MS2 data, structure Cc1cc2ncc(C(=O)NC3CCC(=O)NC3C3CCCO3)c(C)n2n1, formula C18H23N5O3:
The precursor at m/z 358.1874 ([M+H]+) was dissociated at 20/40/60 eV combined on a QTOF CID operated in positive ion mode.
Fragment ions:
105.0453:3[C6H5N2+] 108.0560:7 119.0611:2[C7H7N2+] 133.0403:2[C7H5N2O+] 146.0716:7[C8H8N3+] 147.0556:3[C8H7N2O+] 174.0665:100[C9H8N3O+] 358.1876:8[C18H24N5O3+]
Ion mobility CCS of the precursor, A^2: 193.4
